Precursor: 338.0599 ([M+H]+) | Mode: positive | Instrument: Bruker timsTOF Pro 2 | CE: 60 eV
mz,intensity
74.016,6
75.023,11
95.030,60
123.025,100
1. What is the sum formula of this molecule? C16H13ClFNO4
2. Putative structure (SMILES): COC(=O)COc1ccc(NC(=O)c2ccccc2F)cc1Cl
